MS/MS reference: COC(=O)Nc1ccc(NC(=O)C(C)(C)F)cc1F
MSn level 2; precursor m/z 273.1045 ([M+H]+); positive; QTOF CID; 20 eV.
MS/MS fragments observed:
**major [> 30 %]** 193.078, 225.104
**moderate [5–30 %]** 221.073, 253.099, 273.106
**minor [≤ 5 %]** 165.083, 213.085, 241.079
